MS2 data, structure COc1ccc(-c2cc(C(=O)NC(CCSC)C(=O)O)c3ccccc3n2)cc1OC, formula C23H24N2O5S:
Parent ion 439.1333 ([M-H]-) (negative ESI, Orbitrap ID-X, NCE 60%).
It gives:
46.9955 (rel. 15)(CH3S-)  206.0596 (rel. 27)  234.0543 (rel. 100)  249.0778 (rel. 28)  252.0648 (rel. 15)  263.0810 (rel. 8)  264.1013 (rel. 11)  277.0964 (rel. 11)
